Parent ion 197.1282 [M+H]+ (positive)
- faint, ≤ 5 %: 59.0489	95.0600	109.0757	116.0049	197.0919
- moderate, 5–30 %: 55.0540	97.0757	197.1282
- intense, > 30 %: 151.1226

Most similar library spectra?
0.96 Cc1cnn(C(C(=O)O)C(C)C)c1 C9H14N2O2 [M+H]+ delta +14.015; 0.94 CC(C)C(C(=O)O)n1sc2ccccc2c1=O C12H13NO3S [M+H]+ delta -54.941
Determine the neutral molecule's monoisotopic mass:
196.1212
Formula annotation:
C10H16N2O2
Peak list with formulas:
151.1226 C9H15N2+, 97.0757 C5H9N2+, 55.0540 C4H7+
What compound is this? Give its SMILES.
Cc1cc(C)n(C(C(=O)O)C(C)C)n1
Which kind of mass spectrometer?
Orbitrap ID-X
CE:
NCE 30%
